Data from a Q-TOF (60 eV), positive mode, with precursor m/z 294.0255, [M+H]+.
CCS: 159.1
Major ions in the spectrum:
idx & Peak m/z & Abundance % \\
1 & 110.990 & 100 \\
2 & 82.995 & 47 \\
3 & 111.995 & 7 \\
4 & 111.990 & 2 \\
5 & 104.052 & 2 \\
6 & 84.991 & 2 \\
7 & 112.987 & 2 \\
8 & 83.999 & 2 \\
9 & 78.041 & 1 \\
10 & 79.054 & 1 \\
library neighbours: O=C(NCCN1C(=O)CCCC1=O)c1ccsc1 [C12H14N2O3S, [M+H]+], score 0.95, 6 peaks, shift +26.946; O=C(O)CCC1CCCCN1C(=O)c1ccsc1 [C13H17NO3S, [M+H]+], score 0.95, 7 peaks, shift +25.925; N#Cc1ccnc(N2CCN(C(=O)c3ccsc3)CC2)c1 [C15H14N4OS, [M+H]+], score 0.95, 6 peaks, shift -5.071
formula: C13H11NO3S2
fragments: 110.990 C5H3OS+, 82.995 C4H3S+
groups: carboxylic acid; amide; thiophene
smiles: O=C(Nc1sc2c(c1C(=O)O)CCC2)c1ccsc1
